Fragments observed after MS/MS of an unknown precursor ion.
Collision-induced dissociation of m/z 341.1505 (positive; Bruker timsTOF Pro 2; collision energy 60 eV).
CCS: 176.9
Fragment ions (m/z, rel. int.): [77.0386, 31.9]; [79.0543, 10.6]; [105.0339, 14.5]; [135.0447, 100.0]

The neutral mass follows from [M+H]+ as 341.1505 - 1.0073 = 340.1432 Da.
Taking C19H20N2O4 from the 63 candidates at 10 ppm (+2.7 ppm error, RDBE 11).
Fragment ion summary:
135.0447 C8H7O2+, loss of C11H14N2O2; methylenedioxybenzyl or methoxybenzoyl
105.0339 C7H5O+, loss of C12H16N2O3
79.0543 C6H7+, loss of C13H14N2O4
77.0386 C6H5+, loss of C13H16N2O4; phenyl
Substructures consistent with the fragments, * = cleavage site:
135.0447 *Cc1ccc2c(c1)OCO2
105.0339 *Cc1ccccc1O*
79.0543 *c1ccccc1*
77.0386 *c1ccccc1*
The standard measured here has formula C19H20N2O4 and structure CN(Cc1ccc2c(c1)OCO2)C(=O)NCC1Cc2ccccc2O1.
